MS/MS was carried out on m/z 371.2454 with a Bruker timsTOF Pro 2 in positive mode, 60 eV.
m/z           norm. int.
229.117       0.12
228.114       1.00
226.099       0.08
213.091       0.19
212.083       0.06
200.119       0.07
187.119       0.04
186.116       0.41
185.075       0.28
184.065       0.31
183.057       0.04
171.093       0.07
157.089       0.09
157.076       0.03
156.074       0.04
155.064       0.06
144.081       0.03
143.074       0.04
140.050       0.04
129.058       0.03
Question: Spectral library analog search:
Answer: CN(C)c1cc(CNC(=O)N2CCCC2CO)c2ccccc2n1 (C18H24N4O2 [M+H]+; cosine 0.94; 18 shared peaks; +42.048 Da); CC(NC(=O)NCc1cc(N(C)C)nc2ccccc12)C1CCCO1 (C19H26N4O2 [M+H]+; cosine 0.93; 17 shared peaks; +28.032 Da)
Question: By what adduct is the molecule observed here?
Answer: [M+H]+
Question: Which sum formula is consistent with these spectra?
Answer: C21H30N4O2
Question: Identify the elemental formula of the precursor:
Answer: C21H31N4O2+
Question: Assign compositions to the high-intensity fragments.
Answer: 228.114 C13H14N3O+, 186.116 C12H14N2+, 184.065 C11H8N2O+
Question: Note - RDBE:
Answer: 9
Question: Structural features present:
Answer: urea; benzene ring; pyridine; morpholine
Question: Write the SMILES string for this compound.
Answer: CC(C)CC1COCCN1C(=O)NCc1cc(N(C)C)nc2ccccc12
